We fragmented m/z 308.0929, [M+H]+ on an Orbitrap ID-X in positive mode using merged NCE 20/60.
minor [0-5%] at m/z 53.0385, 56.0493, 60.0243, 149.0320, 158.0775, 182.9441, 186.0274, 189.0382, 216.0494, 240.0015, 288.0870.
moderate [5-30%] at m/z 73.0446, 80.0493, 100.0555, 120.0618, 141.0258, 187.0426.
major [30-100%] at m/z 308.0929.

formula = C11H10F5N5
smiles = n12nc(N3CCC(F)(F)CC3)ccc1nnc2C(F)(F)F
